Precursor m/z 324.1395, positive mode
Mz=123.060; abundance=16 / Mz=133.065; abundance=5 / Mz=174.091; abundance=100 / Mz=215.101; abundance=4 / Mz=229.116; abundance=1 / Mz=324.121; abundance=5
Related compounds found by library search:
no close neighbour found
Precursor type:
[M+H-H2O]+
What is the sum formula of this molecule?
C20H20FNO3
What's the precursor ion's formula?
C20H19FNO2+
What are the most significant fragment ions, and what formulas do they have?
174.091 C11H12NO+; 133.065 C9H9O+; 123.060 C8H8F+
Compound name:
N-[2-(1-benzofuran-2-yl)-2-hydroxypropyl]-3-(2-fluorophenyl)propanamide
Report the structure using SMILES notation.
CC(O)(CNC(=O)CCc1ccccc1F)c1cc2ccccc2o1
Instrument:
Orbitrap ID-X
Collision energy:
NCE 30%
